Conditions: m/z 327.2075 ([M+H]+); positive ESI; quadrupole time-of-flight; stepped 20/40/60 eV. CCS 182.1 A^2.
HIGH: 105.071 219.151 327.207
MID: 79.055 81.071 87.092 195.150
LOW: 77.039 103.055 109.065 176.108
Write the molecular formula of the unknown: C20H26N2O2
Molecular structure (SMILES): Cc1ccccc1CC(=O)N1CCN(C(=O)C2CC=CCC2)CC1
